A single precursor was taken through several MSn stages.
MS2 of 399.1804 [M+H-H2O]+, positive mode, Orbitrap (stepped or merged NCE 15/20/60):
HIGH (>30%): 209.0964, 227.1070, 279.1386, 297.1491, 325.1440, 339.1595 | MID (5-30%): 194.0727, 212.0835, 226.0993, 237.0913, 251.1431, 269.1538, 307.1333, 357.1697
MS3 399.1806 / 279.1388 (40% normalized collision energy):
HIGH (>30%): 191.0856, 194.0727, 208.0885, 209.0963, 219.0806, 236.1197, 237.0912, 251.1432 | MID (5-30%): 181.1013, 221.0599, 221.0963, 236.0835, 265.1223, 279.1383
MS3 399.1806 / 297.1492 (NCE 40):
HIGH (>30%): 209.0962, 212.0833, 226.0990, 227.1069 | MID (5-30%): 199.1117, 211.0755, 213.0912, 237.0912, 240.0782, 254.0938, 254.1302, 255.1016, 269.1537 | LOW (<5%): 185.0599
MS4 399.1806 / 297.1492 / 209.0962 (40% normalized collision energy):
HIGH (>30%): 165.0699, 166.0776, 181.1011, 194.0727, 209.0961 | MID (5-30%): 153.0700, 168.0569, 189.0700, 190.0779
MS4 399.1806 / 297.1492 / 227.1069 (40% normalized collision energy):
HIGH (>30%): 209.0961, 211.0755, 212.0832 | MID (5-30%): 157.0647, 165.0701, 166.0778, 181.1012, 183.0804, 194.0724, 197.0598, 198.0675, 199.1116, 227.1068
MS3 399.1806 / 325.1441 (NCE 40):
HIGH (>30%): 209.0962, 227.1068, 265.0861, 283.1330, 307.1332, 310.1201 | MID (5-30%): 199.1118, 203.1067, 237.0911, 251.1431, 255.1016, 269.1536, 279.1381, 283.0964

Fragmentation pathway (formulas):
C23H27O6+, minus C4H8O4 gives C19H19O2+
C23H27O6+, minus C4H6O3 gives C19H21O3+, minus C4H8O2 gives C15H13O+
C23H27O6+, minus C4H6O3 gives C19H21O3+, minus C4H6O gives C15H15O2+
C23H27O6+, minus C3H6O2 gives C20H21O4+
Assigned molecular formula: C23H28O7. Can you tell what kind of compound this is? Steroids and steroid derivatives. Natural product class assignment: Terpenoids > Diterpenoids > Abeoabietane diterpenoids. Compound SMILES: COC(=O)C1(C)C(=O)C=CC2(C)c3c(O)cc(C(C)C)cc3C(O)C(OC(C)=O)C12. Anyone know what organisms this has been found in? Leonurus sibiricus, Chaiturus marrubiastrum.
